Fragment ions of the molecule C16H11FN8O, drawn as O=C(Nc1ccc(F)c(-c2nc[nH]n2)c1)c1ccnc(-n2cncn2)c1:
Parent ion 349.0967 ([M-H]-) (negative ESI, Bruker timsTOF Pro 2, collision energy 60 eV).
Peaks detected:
68.026 ... 100 C2H2N3-
74.004 ... 3
101.014 ... 19 C6HN2-
128.024 ... 3 C7H2N3-
133.019 ... 10
140.024 ... 10 C8H2N3-
145.051 ... 12 C7H5N4-
155.034 ... 3 C8H3N4-
156.020 ... 23 C8H2N3O-
160.031 ... 35 C8H3FN3-
161.015 ... 2
174.023 ... 17
175.032 ... 9
183.031 ... 7 C9H3N4O-
203.037 ... 96 C9H4FN4O-
246.084 ... 2
